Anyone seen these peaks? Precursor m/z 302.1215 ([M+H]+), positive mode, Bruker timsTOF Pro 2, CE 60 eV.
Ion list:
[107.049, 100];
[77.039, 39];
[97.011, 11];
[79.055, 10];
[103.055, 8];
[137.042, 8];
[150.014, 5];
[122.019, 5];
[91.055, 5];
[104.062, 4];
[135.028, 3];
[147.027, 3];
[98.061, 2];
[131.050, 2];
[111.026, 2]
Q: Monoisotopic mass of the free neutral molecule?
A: 301.1136
Q: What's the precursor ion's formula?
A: C17H20NO2S+
Q: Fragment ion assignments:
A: 150.014 C8H6OS+; 137.042 C8H9S+; 122.019 C7H6S+; 107.049 C7H7O+; 103.055 C8H7+; 97.011 C5H5S+; 79.055 C6H7+; 77.039 C6H5+
Q: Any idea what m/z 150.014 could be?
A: C8H6OS+
Q: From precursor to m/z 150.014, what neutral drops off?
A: C9H14NO
Q: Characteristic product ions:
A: 107.049 = hydroxybenzyl; 91.055 = benzyl/tropylium; 77.039 = phenyl
Q: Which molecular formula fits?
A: C17H19NO2S
Q: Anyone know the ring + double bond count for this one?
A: 9
Q: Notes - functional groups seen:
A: amide, phenol, benzene ring, thiophene
Q: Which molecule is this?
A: N-[(4-hydroxyphenyl)methyl]-N-methyl-2-(3-methylthiophen-2-yl)cyclopropane-1-carboxamide
Q: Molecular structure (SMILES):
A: Cc1ccsc1C1CC1C(=O)N(C)Cc1ccc(O)cc1
